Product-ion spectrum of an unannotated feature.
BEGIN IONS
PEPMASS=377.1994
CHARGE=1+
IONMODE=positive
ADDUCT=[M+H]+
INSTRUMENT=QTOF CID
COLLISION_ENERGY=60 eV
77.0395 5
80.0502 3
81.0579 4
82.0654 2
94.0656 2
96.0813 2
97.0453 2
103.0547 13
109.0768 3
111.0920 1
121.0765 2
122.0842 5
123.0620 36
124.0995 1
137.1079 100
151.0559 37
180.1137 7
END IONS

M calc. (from [M+H]+): 377.1994 - 1.0073 = 376.1921 Da
Elemental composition C19H25FN4O3 (+2.8 ppm, RDBE 9), picked from 69 formulas within 10 ppm.
Identify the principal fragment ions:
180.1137 C9H14N3O+, loss of C10H12FNO2
151.0559 C9H8FO+, loss of C10H18N4O2
137.1079 C8H13N2+, loss of C11H13FN2O3
123.0620 C8H8F+, loss of C11H18N4O3
122.0842 C7H10N2+, loss of C12H16FN2O3
103.0547 C8H7+, loss of C11H19FN4O3
Candidate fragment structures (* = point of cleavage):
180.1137 *C(=O)NCCc1c(C)nn(C)c1C
137.1079 *CCc1c(C)nn(C)c1C
122.0842 *Cc1c(C)nn(C)c1C
Pretty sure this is Cc1nn(C)c(C)c1CCNC(=O)NCCc1cc(F)cc2c1OCOC2 - formula checks out as C19H25FN4O3.
